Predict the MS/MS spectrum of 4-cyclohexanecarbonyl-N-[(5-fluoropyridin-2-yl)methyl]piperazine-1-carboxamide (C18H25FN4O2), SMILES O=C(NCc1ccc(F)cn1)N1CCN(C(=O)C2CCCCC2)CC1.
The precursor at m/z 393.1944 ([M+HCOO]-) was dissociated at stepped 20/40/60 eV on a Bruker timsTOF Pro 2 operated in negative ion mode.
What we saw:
strong (>30%): 195.150 [C11H19N2O-] 347.189 [C18H24FN4O2-]
medium (5-30%): 126.092 [C7H12NO-]
weak (<5%): 151.032 [C7H4FN2O-]
CCS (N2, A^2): 201.1
